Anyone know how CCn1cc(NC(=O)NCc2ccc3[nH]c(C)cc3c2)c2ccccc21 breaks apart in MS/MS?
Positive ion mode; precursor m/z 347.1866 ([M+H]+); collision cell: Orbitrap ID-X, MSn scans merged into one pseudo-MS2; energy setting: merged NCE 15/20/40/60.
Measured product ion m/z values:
>30%:
144.0805 [C10H10N+]
5-30%:
77.0384 [C6H5+] 91.0541 [C7H7+] 95.0490 103.0541 115.0541 [C9H7+] 142.0650 [C10H8N+] 143.0728 [C10H9N+] 160.0993 [C10H12N2+] 187.0864 [C11H11N2O+] 204.1132 [C11H14N3O+] 216.1132 [C12H14N3O+]
